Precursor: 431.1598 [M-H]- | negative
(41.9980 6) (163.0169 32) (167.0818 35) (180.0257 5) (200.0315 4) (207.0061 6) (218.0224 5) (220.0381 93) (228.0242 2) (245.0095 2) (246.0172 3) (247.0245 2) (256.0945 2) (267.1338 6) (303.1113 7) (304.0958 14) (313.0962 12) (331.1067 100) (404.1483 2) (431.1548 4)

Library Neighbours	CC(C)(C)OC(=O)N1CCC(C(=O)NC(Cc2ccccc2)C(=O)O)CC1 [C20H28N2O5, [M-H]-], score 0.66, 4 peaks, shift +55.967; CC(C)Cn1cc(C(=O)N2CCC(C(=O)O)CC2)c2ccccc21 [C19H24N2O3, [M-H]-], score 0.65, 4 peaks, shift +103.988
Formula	C20H24F4N2O4
Fragments	167.0818 C8H11N2O2-; 163.0169 C7H3F4-; 41.9980 CNO-
Rdbe	8
Smiles	CC(C)(C)OC(=O)N1CCC(C(=O)NCC(=O)c2ccc(F)c(C(F)(F)F)c2)CC1
Instrument	Orbitrap ID-X
Collision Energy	45% (normalized)
